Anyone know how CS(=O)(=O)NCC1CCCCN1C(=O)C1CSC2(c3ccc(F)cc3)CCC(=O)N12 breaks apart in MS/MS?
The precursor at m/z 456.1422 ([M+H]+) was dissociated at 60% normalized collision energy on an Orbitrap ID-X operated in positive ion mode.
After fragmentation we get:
moz <- c(58.9950, 98.0963, 135.0603, 162.0713, 174.0713, 178.0663, 184.0791, 190.0662, 193.1005, 202.0662, 208.0591, 236.0540)
int <- c(70, 59, 32, 215, 1000, 93, 47, 37, 81, 38, 191, 268)
